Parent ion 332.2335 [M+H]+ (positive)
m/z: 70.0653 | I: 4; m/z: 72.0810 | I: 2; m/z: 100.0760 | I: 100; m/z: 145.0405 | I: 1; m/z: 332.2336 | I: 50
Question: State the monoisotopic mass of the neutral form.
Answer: 331.2260
Question: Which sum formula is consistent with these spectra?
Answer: C19H29N3O2
Question: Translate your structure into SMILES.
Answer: O=C(CN1CCOCC1)N1CCN(CCCc2ccccc2)CC1
Question: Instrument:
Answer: Bruker timsTOF Pro 2
Question: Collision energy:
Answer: stepped 20/40/60 eV
Question: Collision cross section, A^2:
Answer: 190.1
